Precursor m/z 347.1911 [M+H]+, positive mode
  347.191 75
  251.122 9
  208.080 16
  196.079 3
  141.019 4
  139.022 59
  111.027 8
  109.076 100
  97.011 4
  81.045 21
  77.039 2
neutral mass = 346.1827
formula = C18H26N4OS
fragments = 251.122 C13H19N2OS+; 208.080 C11H14NOS+; 139.022 C7H7OS+; 109.076 C6H9N2+; 81.045 C4H5N2+
groups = amide; tertiary amine; thiophene; imidazole
smiles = CCc1ccsc1C(=O)N1CCCN(Cc2nccn2CC)CC1
name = 1-[(1-ethyl-1H-imidazol-2-yl)methyl]-4-(3-ethylthiophene-2-carbonyl)-1,4-diazepane
instrument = Bruker timsTOF Pro 2
collision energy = stepped 20/40/60 eV
ccs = 181.0
